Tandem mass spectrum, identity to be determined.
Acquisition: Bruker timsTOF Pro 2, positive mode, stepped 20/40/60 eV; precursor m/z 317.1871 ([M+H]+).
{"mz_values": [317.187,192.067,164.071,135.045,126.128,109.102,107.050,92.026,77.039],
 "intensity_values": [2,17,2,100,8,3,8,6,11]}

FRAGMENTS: 192.067 C10H10NO3+; 135.045 C8H7O2+; 77.039 C6H5+
FORMULA: C18H24N2O3
RDBE: 8
SMILES: C1C=C(CCNC(=O)CNC(=O)c2ccc(OC)cc2)CCC1
